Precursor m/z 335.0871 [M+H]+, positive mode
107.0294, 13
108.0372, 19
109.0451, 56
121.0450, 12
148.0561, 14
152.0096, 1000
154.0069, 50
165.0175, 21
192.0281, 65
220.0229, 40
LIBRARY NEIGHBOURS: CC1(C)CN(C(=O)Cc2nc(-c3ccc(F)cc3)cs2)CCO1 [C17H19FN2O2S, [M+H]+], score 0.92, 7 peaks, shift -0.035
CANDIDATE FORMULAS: C16H15FN2O3S (+3.2 ppm), C14H19ClO7 (-6.3 ppm), C13H17ClF2N4S (-9.7 ppm); 99 CHNOPSFCl formulas within 10 ppm
FORMULA: C16H15FN2O3S
DIAGNOSTIC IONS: 109.0451 = fluorobenzyl
SMILES: COC(=O)C1(NC(=O)Cc2nc(-c3ccc(F)cc3)cs2)CC1
NAME: methyl 1-{2-[4-(4-fluorophenyl)-1,3-thiazol-2-yl]acetamido}cyclopropane-1-carboxylate
INSTRUMENT: Bruker timsTOF Pro 2
COLLISION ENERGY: 60 eV
CCS: 175.8
